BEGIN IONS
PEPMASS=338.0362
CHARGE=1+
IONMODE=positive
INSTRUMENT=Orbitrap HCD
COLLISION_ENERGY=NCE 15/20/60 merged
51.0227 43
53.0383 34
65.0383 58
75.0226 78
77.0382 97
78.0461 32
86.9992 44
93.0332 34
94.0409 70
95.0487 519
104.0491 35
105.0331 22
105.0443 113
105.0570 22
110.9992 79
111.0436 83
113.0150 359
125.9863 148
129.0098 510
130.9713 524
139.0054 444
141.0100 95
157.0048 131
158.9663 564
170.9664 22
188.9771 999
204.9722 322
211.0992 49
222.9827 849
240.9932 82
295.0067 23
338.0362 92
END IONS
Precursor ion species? [M+H]+. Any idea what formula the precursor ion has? C14H13ClN3O3S+. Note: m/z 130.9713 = C5H4ClS+. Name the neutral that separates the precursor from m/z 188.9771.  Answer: C7H7N3O. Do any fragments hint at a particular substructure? 77.0382 = phenyl. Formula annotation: C14H12ClN3O3S. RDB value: 10. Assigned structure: COc1ccc(Cl)cc1S(=O)(=O)n1nnc2cc(C)ccc21. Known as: 1-(5-chloro-2-methoxybenzenesulfonyl)-5-methyl-1H-1,2,3-benzotriazole.
